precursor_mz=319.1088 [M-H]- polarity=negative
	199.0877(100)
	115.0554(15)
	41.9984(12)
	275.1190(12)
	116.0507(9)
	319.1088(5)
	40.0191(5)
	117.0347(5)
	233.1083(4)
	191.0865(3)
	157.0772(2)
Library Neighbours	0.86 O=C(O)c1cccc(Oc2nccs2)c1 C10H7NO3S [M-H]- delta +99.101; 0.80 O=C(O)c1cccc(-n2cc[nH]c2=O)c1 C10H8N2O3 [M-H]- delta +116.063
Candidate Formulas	C19H16N2O3 (0.0 ppm), C7H16F4N8S (+1.9 ppm), C9H22FN2O7P (+3.8 ppm); 27 CHNOPSFCl formulas within 5 ppm
Formula	C19H16N2O3
Neutral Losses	CO2 (carbon dioxide) to 275.1190
Diagnostic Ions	41.9984 = cyanate
Smiles	Cc1nc(=O)c(-c2ccccc2)c(C)n1-c1cccc(C(=O)O)c1
Instrument	Orbitrap ID-X, MSn scans merged into one pseudo-MS2
Collision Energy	NCE 20/30/40/60 merged
